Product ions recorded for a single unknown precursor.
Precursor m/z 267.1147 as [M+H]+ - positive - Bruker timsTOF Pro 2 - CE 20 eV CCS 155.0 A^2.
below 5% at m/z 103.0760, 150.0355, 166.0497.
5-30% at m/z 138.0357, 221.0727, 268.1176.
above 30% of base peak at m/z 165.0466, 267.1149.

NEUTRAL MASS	266.1067
FRAGMENTS	221.0727 C11H10FN2O2+, 165.0466 C8H6FN2O+
FORMULA	C13H15FN2O3
RDBE	7
GROUPS	alcohol, benzene ring, pyrimidine, aryl fluoride
SMILES	C(OCC)C(O)Cn1cnc2cccc(F)c2c1=O
